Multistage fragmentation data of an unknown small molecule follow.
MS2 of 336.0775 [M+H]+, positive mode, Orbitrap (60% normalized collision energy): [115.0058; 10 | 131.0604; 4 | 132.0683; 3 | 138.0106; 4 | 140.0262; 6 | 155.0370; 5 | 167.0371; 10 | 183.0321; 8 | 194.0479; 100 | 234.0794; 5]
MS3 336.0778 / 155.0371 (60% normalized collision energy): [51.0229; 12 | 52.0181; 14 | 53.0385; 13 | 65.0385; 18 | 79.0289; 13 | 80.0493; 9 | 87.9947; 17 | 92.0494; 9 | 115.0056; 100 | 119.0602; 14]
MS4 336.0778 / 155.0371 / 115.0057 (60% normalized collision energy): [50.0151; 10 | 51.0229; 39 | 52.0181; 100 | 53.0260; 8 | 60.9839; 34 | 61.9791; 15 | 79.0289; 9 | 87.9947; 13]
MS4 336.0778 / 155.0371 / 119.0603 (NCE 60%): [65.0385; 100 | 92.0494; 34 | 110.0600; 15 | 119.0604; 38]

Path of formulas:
C15H16Cl2N5+, minus C8H8ClN3 gives C7H8ClN2+, minus C3H4 gives C4H4ClN2+
C15H16Cl2N5+, minus C8H8ClN3 gives C7H8ClN2+, minus ClH gives C7H7N2+
formula: C15H15Cl2N5
smiles: Cc1nc(N2CC(Cn3cc(Cl)cn3)C2)c(C#N)c(C)c1Cl
